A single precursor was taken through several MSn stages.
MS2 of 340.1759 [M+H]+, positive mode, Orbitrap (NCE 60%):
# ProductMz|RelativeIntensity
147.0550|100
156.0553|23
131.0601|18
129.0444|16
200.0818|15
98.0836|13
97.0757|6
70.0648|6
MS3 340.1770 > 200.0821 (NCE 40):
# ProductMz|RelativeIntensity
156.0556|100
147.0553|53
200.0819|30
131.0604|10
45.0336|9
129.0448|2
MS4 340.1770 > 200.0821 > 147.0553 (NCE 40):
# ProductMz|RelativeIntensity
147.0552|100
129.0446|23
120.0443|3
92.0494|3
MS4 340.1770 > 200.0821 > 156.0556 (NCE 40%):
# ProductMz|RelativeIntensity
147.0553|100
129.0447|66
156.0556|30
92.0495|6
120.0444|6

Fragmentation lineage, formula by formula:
C18H22N5O2+ -(C7H12N2O)-> C11H10N3O+ -(C3H3N)-> C8H7N2O+
C18H22N5O2+ -(C7H12N2O)-> C11H10N3O+ -(C2H4O)-> C9H6N3+
- Which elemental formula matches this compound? C18H21N5O2
- Structural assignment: C=CCNC(=O)CN1CCN(C(=O)c2nccc3cccnc23)CC1
